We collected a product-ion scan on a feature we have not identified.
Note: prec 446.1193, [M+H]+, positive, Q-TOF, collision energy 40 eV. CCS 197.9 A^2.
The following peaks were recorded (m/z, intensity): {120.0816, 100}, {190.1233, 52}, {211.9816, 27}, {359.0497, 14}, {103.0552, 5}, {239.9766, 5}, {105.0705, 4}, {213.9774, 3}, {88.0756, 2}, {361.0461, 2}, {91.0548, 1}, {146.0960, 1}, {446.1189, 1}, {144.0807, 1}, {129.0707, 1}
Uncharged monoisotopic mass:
445.1106
Formula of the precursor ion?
C19H23F3N3O2S2+
Annotation, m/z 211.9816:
C6H5F3NS2+
Write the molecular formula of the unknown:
C19H22F3N3O2S2
Structural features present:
amide; tertiary amine; thioether; benzene ring; morpholine; thiazole; trifluoromethyl
Output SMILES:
Cc1nc(SC(F)(F)F)sc1CC(=O)NC(CN1CCOCC1)c1ccccc1
